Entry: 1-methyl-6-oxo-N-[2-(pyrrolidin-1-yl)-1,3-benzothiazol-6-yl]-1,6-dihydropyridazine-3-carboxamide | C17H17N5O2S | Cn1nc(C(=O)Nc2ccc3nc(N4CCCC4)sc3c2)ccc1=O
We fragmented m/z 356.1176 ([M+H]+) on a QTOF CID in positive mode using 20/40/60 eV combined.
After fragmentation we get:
strong (>30%): 246.070 356.118
medium (5-30%): 177.012 204.023 314.071
weak (<5%): 137.035 176.032 192.024 218.075 219.082 244.055 248.068
